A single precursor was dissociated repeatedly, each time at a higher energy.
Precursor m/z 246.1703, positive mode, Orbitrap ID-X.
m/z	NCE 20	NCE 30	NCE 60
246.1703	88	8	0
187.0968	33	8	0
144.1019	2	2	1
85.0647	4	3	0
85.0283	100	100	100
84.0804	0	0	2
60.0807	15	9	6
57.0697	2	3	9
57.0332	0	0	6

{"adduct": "[M]+", "fragments": "187.0968 C9H15O4+; 85.0283 C4H5O2+; 60.0807 C3H10N+", "formula": "C12H24NO4+", "class": "Organonitrogen compounds / Quaternary ammonium salts", "smiles": "C(C(=O)O)C(C[N+](C)(C)C)OC(=O)CC(C)C", "name": "isovaleryl-l-carnitine"}
